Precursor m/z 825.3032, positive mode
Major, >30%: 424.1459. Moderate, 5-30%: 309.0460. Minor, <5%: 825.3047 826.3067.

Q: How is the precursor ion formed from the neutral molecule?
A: [2M+Na]+
Q: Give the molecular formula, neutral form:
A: C18H22F3N3O4
Q: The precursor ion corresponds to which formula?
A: C36H44F6N6NaO8+
Q: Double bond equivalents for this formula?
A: 8
Q: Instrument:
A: Bruker timsTOF Pro 2
Q: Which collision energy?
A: stepped 20/40/60 eV
Q: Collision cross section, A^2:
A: 267.6
